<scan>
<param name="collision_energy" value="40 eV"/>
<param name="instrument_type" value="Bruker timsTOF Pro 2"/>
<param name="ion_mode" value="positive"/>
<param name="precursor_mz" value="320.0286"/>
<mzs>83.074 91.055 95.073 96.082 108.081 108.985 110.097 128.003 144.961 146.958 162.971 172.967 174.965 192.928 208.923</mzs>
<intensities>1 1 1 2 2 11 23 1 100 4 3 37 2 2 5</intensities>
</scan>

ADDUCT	[M+H-H2O]+
NEUTRAL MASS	337.0306
CANDIDATE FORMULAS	C13H17Cl2NO3S (+3.8 ppm), C16H7N3O6 (-4.7 ppm), C9H12F4NO6P (-5.8 ppm); 106 CHNOPSFCl formulas within 10 ppm
FORMULA	C13H17Cl2NO3S
FRAGMENTS	208.923 C6H3Cl2O2S+, 144.961 C6H3Cl2+, 110.097 C7H12N+, 108.985 C6H2Cl+
SMILES	c1(Cl)ccc(S(=O)(=O)N2CCCC2C(C)(C)O)cc1Cl
NAME	2-[1-(3,4-dichlorobenzenesulfonyl)pyrrolidin-2-yl]propan-2-ol
